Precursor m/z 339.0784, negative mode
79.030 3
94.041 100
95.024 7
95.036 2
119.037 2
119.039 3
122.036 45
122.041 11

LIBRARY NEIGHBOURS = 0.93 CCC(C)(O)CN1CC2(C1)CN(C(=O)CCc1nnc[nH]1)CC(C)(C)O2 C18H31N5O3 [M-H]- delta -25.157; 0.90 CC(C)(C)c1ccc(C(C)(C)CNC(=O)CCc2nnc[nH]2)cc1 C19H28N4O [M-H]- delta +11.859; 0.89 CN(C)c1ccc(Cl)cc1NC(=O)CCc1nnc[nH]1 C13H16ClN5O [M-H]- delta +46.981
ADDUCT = [M-H]-
FORMULA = C15H18Cl2N4O
PRECURSOR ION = C15H17Cl2N4O-
SMILES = CC(C)(CNC(=O)CCc1nnc[nH]1)c1ccc(Cl)c(Cl)c1
INSTRUMENT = Bruker timsTOF Pro 2
COLLISION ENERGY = 60 eV
CCS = 177.5
